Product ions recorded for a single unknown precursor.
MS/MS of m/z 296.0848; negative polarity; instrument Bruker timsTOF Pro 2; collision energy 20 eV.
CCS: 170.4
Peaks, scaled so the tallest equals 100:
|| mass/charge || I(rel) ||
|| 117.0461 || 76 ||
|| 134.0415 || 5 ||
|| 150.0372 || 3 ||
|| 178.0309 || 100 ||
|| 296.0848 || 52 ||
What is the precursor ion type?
[M-H]-
Monoisotopic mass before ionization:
297.0914
PRECURSOR_FORMULA:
C16H11FN3O2-
Propose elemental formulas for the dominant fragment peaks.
178.0309 C9H5FNO2-, 134.0415 C8H5FN-, 117.0461 C7H5N2-
Annotation, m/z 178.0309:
C9H5FNO2-
Proposed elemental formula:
C16H12FN3O2
Identify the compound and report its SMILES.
N#Cc1cccc(NC(=O)CNC(=O)c2ccc(F)cc2)c1
